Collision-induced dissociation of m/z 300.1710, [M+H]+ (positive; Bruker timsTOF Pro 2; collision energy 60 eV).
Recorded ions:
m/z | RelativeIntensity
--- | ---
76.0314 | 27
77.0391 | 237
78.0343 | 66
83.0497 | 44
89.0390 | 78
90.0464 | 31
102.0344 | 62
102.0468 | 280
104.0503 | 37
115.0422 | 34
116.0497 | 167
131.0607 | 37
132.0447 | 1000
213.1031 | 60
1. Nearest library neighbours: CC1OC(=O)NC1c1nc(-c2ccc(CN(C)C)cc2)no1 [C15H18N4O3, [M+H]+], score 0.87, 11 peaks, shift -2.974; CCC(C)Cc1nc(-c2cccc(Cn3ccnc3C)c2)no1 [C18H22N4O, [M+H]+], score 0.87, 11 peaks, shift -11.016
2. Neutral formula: C17H21N3O2
3. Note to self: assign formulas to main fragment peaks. 213.1031 C13H13N2O+, 116.0497 C8H6N+, 104.0503 C7H6N+, 102.0468 C8H6+, 102.0344 C7H4N+, 89.0390 C7H5+, 83.0497 C5H7O+, 77.0391 C6H5+
4. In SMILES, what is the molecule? CC=C(C)c1nc(-c2cccc(CN3CCOCC3)c2)no1
